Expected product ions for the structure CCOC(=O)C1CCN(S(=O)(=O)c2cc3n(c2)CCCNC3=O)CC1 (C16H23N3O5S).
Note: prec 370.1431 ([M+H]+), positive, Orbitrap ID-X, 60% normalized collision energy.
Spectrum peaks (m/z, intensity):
165.066(1.00)
213.033(0.60)
82.065(0.13)
149.071(0.10)
137.034(0.06)
164.038(0.06)
56.049(0.04)
106.065(0.04)
